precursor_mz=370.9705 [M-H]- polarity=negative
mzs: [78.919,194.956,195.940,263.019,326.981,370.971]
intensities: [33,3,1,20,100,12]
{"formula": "C13H13BrN2O4S", "fragments": "326.981 C12H12BrN2O2S-, 78.919 Br-", "neutral_losses": "CO2 (carbon dioxide) to 326.981", "name": "1-(3-bromo-4-cyanobenzenesulfonyl)piperidine-3-carboxylic acid", "smiles": "N#Cc1ccc(S(=O)(=O)N2CCCC(C(=O)O)C2)cc1Br", "instrument": "Bruker timsTOF Pro 2", "collision_energy": "stepped 20/40/60 eV", "ccs": "170.0"}
